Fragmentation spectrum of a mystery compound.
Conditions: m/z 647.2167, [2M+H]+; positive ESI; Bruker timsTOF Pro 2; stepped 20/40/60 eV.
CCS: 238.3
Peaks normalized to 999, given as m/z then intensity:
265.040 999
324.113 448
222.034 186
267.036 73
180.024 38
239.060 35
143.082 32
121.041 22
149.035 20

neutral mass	323.1052
fragments	180.024 C7H6N3OS+; 143.082 C6H11N2O2+
formula	C13H17N5O3S
name	1-(2-{[5-(furan-2-yl)-4-methyl-4H-1,2,4-triazol-3-yl]sulfanyl}acetyl)-3-(propan-2-yl)urea
smiles	CC(C)NC(=O)NC(=O)CSc1nnc(-c2ccco2)n1C
